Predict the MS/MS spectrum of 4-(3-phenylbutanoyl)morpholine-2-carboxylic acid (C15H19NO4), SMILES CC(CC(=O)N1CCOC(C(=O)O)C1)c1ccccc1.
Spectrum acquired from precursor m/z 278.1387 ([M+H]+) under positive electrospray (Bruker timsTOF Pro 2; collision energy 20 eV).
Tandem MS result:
Intense, over 30%: [105.070 [C8H9+]; 132.066 [C5H10NO3+]; 278.139 [C15H20NO4+]]
Moderate, 5 to 30%: [86.060 [C4H8NO+]; 232.134 [C14H18NO2+]]
Faint, up to 5%: [91.055 [C7H7+]; 119.086 [C9H11+]; 147.081 [C10H11O+]]
CCS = 160.8
